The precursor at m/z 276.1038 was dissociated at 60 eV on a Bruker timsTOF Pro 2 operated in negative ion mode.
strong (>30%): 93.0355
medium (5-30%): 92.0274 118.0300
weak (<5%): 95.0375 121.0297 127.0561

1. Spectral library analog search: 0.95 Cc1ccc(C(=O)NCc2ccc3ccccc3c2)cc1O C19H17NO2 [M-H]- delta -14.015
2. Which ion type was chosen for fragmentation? [M-H]-
3. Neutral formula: C18H15NO2
4. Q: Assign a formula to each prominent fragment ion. 127.0561 C10H7-; 121.0297 C7H5O2-; 118.0300 C7H4NO-; 93.0355 C6H5O-; 92.0274 C6H4O-
5. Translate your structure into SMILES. O=C(NCc1ccc2ccccc2c1)c1cccc(O)c1
